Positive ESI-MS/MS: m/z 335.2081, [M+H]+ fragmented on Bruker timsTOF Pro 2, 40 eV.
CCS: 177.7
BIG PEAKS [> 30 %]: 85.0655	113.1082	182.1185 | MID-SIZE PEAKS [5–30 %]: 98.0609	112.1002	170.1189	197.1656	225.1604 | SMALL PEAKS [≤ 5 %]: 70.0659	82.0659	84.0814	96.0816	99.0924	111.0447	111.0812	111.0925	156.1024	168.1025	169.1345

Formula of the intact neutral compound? C17H26N4O3. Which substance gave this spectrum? 1-[(5-cyclopropyl-1,2,4-oxadiazol-3-yl)methyl]-4-[(2S,3R)-3-methyloxolane-2-carbonyl]-1,4-diazepane. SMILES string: CC1CCOC1C(=O)N1CCCN(Cc2noc(C3CC3)n2)CC1.
